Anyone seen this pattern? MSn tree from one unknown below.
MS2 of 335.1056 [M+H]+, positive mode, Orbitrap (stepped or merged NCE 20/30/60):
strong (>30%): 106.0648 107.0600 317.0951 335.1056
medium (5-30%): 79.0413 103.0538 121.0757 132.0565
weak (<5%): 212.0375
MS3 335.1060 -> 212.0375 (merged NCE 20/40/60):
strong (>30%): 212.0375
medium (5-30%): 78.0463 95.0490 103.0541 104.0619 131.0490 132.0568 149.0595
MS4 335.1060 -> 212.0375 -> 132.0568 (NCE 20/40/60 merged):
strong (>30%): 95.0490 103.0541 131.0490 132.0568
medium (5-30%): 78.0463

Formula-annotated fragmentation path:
C16H19N2O4S+ -(C7H9NO)-> C9H10NO3S+ -(H2NO2S)-> C9H8O+
1. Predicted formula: C16H18N2O4S
2. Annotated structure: CCc1ccc(S(=O)(=O)NC(C)c2cccnc2)cc1C(=O)O
